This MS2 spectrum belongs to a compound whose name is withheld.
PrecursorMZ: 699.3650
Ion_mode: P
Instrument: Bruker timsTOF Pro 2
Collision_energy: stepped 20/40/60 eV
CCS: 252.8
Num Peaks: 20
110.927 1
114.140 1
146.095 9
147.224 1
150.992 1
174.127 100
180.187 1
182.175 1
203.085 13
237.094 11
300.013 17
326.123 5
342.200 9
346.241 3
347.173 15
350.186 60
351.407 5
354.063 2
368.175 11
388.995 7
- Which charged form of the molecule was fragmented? [2M+H]+
- Determine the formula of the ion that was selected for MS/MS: C42H47N6O4+
- Determine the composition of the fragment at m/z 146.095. C10H12N+
- Composition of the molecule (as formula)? C21H23N3O2
- Any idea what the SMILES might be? COc1ccc(-c2nnc(C(C)Nc3cccc4c3CCCC4)o2)cc1
- Title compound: N-{1-[5-(4-methoxyphenyl)-1,3,4-oxadiazol-2-yl]ethyl}-5,6,7,8-tetrahydronaphthalen-1-amine
